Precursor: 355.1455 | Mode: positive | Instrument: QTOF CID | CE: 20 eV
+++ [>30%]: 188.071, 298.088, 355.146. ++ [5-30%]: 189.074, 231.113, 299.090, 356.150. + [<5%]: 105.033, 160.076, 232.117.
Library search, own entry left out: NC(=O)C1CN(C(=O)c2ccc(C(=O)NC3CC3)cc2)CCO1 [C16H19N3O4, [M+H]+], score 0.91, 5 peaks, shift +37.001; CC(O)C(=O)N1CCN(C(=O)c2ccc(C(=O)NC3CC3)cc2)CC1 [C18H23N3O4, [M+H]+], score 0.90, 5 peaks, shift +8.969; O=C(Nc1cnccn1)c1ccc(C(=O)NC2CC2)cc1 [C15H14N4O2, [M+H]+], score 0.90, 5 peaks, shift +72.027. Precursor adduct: [M+H]+. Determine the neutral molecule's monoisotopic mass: 354.1380. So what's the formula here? C20H19FN2O3. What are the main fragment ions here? 298.088 C17H13FNO3+; 231.113 C13H15N2O2+; 188.071 C11H10NO2+. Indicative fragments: 105.033 = benzoyl. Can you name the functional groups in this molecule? amide, benzene ring, aryl fluoride. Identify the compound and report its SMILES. O=C(NC1CC1)c1ccc(C(=O)N2CCOc3ccc(F)cc3C2)cc1.
